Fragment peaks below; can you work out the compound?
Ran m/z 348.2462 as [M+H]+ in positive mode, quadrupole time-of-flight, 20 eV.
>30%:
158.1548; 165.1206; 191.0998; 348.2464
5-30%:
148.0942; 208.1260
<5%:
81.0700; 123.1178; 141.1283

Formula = C17H31F2N3O2
Smiles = OCC(C)(NC(=O)NC1CCN(CC(F)F)CC1)C1CCCCC1
